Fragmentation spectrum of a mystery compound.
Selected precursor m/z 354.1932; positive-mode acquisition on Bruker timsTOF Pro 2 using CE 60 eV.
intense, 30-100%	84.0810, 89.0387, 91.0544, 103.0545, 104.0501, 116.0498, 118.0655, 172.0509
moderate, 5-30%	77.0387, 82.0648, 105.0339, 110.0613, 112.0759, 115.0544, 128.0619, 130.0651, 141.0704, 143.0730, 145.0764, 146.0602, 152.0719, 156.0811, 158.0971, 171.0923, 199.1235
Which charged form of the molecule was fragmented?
[M+H]+
Mass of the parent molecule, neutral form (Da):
353.1852
Ion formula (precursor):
C19H24N5O2+
Fragmentation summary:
118.0655 C8H8N+, 104.0501 C7H6N+, 84.0810 C5H10N+
Substructure-indicative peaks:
84.0810 = tetrahydropyridinium (piperidine type), 77.0387 = phenyl
Empirical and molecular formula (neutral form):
C19H23N5O2
functional_groups:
amide; benzene ring; piperidine
SMILES:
O=C(NCC1CC1)C1CCCN(C(=O)c2nn[nH]c2-c2ccccc2)C1
